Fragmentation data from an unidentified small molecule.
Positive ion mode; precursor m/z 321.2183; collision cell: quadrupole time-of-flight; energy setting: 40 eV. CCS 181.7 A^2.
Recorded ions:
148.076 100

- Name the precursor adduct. [M+H]+
- What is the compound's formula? C18H28N2O3
- What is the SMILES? CC(C)(CNC(=O)c1cc2c([nH]1)CCCC2)C1(O)CCOCC1
